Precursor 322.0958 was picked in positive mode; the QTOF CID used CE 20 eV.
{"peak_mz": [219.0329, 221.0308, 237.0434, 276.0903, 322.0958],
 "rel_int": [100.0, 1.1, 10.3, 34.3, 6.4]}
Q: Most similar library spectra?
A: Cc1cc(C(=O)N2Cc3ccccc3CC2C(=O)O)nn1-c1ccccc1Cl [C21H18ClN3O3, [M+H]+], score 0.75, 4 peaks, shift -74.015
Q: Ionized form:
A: [M+H]+
Q: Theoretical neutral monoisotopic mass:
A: 321.0880
Q: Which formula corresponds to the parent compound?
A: C15H16ClN3O3
Q: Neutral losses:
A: CH2O2 (formic acid (or H2O + CO)) to 276.0903
Q: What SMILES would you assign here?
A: CCC(NC(=O)c1cc(C)n(-c2ccccc2Cl)n1)C(=O)O
